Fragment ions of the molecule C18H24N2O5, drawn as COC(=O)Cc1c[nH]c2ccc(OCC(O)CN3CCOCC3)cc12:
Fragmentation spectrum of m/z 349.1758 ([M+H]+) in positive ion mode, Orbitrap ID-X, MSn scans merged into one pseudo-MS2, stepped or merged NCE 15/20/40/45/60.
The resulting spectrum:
LARGE [30-100%]: m/z 100.075	349.175
MEDIUM [5-30%]: m/z 126.091	144.102	184.076
SMALL [0-5%]: m/z 56.049	70.065	86.060	128.062	130.065	244.097	265.118
